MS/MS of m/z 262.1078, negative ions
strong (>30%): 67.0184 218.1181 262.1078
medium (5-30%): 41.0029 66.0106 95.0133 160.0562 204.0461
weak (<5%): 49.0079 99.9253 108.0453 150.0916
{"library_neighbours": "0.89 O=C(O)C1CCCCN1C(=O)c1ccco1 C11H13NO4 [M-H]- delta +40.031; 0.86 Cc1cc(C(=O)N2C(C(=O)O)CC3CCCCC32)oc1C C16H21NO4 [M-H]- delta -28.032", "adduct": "[M-H]-", "formula": "C14H17NO4", "fragments": "218.1181 C13H16NO2-, 95.0133 C5H3O2-, 67.0184 C4H3O-, 66.0106 C4H2O-, 41.0029 C2HO-", "smiles": "O=C(O)C1CC2CCCCC2N1C(=O)c1ccco1", "instrument": "Orbitrap ID-X", "collision_energy": "NCE 20/30/60 merged"}
